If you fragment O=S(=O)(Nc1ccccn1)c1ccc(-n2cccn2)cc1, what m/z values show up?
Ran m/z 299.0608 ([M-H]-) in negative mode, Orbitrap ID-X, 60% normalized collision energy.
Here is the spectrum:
235.0977   40%, 208.0869   12%, 194.0715   12%, 158.0716   15%, 157.0763   14%, 93.0451   100% C5H5N2-, 91.0295   38% C5H3N2-
